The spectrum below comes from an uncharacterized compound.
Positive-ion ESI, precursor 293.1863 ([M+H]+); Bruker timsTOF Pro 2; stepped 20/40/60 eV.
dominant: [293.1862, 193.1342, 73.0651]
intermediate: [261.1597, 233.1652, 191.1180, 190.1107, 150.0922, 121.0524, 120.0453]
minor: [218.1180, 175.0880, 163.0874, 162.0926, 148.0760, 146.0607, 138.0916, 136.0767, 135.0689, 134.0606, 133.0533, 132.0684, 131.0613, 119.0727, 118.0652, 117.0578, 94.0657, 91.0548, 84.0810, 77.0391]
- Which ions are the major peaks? 261.1597 C15H21N2O2+, 233.1652 C14H21N2O+, 193.1342 C11H17N2O+, 190.1107 C11H14N2O+, 73.0651 C4H9O+
- Assignment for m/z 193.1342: C11H17N2O+
- What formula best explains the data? C16H24N2O3
- RDBE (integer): 6
- Structure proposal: COc1ccccc1N1CCN(C(=O)C(C)(C)OC)CC1
